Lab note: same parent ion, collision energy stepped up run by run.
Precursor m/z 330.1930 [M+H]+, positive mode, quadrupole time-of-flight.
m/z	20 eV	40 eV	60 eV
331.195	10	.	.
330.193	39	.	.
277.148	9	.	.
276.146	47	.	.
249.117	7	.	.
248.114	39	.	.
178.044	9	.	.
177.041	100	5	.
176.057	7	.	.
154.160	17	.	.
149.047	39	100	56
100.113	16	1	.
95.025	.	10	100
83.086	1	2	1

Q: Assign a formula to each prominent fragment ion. 276.146 C13H18N5O2+; 248.114 C11H14N5O2+; 177.041 C7H5N4O2+; 154.160 C10H20N+; 149.047 C6H5N4O+; 100.113 C6H14N+. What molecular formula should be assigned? C17H23N5O2. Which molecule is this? N-cyclohexyl-N-(cyclopropylmethyl)-2-{4-oxo-4H,5H-pyrazolo[1,5-d][1,2,4]triazin-5-yl}acetamide. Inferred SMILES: O=C(Cn1ncn2nccc2c1=O)N(CC1CC1)C1CCCCC1.
